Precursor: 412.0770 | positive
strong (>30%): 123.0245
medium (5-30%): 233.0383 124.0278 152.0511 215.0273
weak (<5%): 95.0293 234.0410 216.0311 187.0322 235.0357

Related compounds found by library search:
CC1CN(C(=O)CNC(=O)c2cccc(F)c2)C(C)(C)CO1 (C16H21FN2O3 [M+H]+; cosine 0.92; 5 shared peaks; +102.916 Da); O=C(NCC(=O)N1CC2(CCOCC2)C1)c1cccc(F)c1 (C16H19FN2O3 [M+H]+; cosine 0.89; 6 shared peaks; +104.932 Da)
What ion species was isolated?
[M+H]+
Mass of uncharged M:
411.0689
Formulas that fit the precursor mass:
C20H14FN3O4S (+2.0 ppm), C13H22N3O6PS2 (+2.3 ppm), C12H18F5N3O3S2 (-3.0 ppm), C18H14ClN7OS (+6.9 ppm), C13H15F2N3O10 (-6.9 ppm); 225 CHNOPSFCl formulas within 10 ppm
Formula:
C20H14FN3O4S
Functional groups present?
ester, amide, benzene ring, thiazole, pyrimidine, aryl fluoride
What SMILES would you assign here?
O=C(CNC(=O)c1ccccc1F)OCc1cc(=O)n2c(n1)sc1ccccc12
Instrument:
Bruker timsTOF Pro 2
Which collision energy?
40 eV
Collision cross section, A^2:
188.6
